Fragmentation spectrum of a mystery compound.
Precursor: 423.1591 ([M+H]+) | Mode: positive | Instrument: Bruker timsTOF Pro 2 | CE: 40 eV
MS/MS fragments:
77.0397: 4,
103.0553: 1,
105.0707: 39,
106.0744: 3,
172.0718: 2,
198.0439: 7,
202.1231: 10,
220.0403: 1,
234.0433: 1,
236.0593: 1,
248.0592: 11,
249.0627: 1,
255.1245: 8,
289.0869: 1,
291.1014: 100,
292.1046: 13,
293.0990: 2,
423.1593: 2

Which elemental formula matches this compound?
C23H23ClN4O2
Can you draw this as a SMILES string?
Cc1ccccc1CC(=O)N1CCN(c2cnn(-c3ccccc3)c(=O)c2Cl)CC1
